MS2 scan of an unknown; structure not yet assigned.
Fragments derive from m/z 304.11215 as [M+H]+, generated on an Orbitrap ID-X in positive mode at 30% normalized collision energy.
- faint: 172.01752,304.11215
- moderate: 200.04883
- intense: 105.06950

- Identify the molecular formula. C15H17N3O2S
- Annotation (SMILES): c1(C(=O)OCC)cnc(SCc2ccc(C)cc2)nc1N
